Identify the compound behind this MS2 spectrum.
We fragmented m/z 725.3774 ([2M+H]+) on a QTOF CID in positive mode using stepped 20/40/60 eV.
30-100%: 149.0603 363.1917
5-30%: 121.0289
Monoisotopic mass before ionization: 362.1842. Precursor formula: C38H53N4O10+. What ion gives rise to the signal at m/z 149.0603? C9H9O2+. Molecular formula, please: C19H26N2O5. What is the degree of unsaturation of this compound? 8. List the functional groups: amide; benzene ring; piperidine. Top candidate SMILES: CCOc1ccc(C(=O)N2CCC(NC(=O)C3COCCO3)CC2)cc1.
